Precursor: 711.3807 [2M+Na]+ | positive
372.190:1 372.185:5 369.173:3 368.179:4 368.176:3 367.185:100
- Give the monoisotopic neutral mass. 344.1961
- Give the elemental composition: C17H24N6O2
- MS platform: Bruker timsTOF Pro 2
- Collision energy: 20 eV
- Collision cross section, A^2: 268.4
